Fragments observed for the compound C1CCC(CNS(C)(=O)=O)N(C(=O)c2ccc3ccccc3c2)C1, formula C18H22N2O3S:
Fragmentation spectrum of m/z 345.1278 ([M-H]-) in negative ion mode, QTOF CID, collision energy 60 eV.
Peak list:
127.054:34 93.997:999 78.985:110 78.974:625 63.962:28
Collision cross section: 184.8
